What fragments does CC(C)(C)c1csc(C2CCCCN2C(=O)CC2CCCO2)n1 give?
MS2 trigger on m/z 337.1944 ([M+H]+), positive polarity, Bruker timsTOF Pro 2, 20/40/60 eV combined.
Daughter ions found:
337.1954 100
84.0808 39
142.0691 23
208.1160 15
70.0652 12
225.1424 8
71.0492 8
156.0849 6
192.0847 3
127.0455 3
193.0918 3
182.1183 2
Ion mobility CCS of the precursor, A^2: 177.2
